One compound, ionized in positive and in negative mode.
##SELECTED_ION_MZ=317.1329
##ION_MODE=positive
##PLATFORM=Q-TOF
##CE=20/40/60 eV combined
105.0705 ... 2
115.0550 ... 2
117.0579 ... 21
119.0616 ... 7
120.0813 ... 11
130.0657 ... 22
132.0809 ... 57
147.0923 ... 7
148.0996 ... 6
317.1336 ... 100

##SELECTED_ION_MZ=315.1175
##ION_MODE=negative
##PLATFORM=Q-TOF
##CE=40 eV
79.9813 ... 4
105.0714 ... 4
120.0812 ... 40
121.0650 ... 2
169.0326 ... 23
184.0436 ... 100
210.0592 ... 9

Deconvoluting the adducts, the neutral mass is 316.1256 from 317.1329 as [M+H]+; 316.1248 from 315.1175 as [M-H]-.
Question: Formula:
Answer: C17H20N2O2S
Question: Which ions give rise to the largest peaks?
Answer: from the [M-H]- precursor, 210.0592 C10H12NO2S-, 184.0436 C8H10NO2S-, 169.0326 C8H9O2S-, 120.0812 C8H10N-, 79.9813 H2NO2S-
Question: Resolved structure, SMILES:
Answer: CCc1cccc(S(=O)(=O)NC2CCc3ncccc3C2)c1
